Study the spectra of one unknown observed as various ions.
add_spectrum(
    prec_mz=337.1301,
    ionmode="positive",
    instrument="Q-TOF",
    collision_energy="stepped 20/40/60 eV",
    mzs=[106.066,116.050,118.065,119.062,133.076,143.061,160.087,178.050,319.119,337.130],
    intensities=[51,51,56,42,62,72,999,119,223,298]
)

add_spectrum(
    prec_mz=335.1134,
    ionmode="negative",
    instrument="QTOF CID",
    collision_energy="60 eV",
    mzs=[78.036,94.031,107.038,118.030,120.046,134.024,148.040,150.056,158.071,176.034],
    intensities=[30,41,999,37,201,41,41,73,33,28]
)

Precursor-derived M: 336.1228 from 337.1301 as [M+H]+, 336.1207 from 335.1134 as [M-H]-.
Formula: C18H16N4O3
Fragments: from the [M-H]- precursor, 150.056 C8H8NO2-; 148.040 C8H6NO2-; 134.024 C7H4NO2-; 120.046 C7H6NO-; 118.030 C7H4NO-
Smiles: CC(=O)Nc1ccc(O)c(C(=O)Nc2ccn(-c3ccccc3)n2)c1
